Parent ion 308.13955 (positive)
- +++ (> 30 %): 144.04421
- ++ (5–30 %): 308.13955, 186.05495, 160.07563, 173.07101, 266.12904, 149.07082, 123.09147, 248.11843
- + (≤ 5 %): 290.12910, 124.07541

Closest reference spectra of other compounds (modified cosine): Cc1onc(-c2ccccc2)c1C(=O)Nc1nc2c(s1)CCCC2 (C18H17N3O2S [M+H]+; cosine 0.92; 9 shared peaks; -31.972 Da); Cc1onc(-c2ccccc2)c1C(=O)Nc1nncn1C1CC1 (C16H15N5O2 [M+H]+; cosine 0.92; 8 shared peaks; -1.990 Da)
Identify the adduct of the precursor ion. [M+H]+
Give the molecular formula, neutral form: C18H17N3O2
Anyone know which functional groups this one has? amide; benzene ring; pyridine
Write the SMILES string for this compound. Cc1cc(C)nc(NC(=O)c2c(-c3ccccc3)noc2C)c1
Instrument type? Orbitrap ID-X
CE: NCE 30
